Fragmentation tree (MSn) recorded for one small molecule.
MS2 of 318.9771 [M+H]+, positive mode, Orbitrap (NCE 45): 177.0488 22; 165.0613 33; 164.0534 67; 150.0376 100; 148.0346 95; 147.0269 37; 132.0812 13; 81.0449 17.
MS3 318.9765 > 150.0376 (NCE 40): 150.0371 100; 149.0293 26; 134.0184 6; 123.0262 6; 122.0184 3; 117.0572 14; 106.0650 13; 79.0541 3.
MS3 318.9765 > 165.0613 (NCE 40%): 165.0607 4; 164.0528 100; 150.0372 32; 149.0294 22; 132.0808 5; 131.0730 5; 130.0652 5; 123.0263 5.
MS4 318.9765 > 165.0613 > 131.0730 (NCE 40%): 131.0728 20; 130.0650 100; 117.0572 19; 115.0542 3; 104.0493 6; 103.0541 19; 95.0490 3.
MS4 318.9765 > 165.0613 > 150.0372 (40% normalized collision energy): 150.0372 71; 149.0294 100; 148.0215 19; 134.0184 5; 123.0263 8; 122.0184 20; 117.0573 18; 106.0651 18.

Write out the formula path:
C10H12IN2S+ -(C2H4IN)-> C8H8NS+
C10H12IN2S+ -(CHIN)-> C9H11NS+ -(H2S)-> C9H9N+
C10H12IN2S+ -(CHIN)-> C9H11NS+ -(CH3)-> C8H8NS+
FORMULA	C10H11IN2S
SMILES	Cc1sc(C)c(C2C=CNC=N2)c1I
NAME	6-(4-iodo-2,5-dimethyl-3-thienyl)-1,6-dihydropyrimidine
